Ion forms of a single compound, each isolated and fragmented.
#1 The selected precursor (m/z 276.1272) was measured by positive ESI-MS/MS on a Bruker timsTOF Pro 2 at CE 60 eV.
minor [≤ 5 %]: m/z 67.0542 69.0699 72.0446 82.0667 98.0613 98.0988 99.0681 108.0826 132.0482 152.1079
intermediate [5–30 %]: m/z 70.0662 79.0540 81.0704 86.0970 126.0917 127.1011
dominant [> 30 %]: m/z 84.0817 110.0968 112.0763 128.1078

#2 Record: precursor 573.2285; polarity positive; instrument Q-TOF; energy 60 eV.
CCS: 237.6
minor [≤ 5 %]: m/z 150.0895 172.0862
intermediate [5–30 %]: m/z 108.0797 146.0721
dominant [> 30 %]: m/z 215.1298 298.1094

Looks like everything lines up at 275.1199 from 276.1272 as [M+H]+, 275.1196 from 573.2285 as [2M+Na]+ neutral.
Write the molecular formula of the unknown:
C12H21NO4S
Main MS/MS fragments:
from the [2M+Na]+ precursor, 298.1094 C12H21NNaO4S+; 108.0797 C7H10N+
What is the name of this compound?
2-(oxane-4-sulfonyl)-1-(piperidin-1-yl)ethan-1-one
Molecular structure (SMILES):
O=C(CS(=O)(=O)C1CCOCC1)N1CCCCC1
